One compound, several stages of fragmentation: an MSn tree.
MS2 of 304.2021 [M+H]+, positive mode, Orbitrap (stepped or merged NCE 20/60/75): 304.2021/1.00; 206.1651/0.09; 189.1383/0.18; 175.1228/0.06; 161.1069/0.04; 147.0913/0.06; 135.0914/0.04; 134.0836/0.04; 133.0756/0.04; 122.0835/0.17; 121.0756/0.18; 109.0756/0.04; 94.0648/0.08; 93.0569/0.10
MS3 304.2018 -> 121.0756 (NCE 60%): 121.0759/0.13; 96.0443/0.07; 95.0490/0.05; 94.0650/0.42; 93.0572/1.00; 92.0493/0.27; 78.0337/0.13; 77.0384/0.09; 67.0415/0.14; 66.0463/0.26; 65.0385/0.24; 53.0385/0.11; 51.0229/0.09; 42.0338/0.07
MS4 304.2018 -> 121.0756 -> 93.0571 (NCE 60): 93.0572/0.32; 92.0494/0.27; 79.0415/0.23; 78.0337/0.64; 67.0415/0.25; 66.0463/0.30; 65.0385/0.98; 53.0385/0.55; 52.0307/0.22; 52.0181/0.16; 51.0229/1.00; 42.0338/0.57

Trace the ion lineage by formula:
C17H26N3O2+ -(C10H17NO2)-> C7H9N2+ -(CH2N)-> C6H7N+
1. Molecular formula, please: C17H25N3O2
2. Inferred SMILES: C1CN(c2ccnc(C)c2)CCC1CNC(=O)C1CCOC1
